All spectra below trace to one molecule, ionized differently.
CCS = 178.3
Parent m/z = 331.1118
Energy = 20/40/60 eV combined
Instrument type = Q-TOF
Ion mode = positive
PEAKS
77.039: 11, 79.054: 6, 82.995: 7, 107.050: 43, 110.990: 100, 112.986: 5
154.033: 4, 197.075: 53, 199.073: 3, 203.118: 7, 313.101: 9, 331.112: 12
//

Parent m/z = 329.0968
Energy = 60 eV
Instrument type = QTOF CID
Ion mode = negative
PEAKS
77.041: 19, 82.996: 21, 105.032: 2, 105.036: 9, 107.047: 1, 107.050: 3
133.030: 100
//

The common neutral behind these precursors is 330.1045 from 331.1118 as [M+H]+, 330.1041 from 329.0968 as [M-H]-.
1. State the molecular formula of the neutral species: C17H18N2O3S
2. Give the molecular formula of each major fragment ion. from the [M+H]+ precursor, 313.101 C17H17N2O2S+, 197.075 C9H13N2OS+, 110.990 C5H3OS+, 107.050 C7H7O+, 77.039 C6H5+
3. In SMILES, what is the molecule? O=C(Cc1ccccc1O)N1CCN(C(=O)c2ccsc2)CC1
4. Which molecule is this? 2-(2-hydroxyphenyl)-1-[4-(thiophene-3-carbonyl)piperazin-1-yl]ethan-1-one
